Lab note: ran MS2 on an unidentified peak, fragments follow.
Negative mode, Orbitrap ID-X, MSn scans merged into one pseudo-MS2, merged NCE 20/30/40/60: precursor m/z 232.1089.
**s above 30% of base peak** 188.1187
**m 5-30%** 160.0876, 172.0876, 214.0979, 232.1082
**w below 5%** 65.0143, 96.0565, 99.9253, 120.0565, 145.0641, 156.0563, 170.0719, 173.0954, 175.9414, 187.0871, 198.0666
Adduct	[M-H]-
Neutral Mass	233.1164
Precursor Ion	C12H14N3O2-
Fragments	214.0979 C12H12N3O-, 188.1187 C11H14N3-, 160.0876 C9H10N3-
Neutral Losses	H2O (water) to 214.0979, CO2 (carbon dioxide) to 188.1187
Formula	C12H15N3O2
Rdbe	7
Groups	carboxylic acid, pyrazole, pyrimidine
Smiles	n1c(C)c(CCC(=O)O)c(C)n2nc(C)cc12
